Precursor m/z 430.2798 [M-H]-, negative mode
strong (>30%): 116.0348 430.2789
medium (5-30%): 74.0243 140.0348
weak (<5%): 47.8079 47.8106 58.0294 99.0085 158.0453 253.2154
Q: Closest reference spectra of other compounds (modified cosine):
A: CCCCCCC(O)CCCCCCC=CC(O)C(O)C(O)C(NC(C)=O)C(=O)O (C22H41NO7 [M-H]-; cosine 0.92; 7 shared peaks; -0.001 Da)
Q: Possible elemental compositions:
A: C24H35F2N5 (+2.4 ppm), C22H41NO7 (-2.8 ppm), C20H41ClF3N3O (-4.5 ppm); 18 CHNOPSFCl formulas within 5 ppm
Q: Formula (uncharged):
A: C22H41NO7
Q: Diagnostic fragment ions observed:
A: 74.0243 = glycinate
Q: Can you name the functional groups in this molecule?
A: carboxylic acid; ester; alcohol; primary amine
Q: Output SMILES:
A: CCCCCCC(O)CCCCCCC=CC(O)C(OC(C)=O)C(O)C(N)C(=O)O
Q: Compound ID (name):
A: Fumifungin
Q: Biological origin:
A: Aspergillus fumigatus
Q: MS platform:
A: Orbitrap ID-X
Q: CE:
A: NCE 20
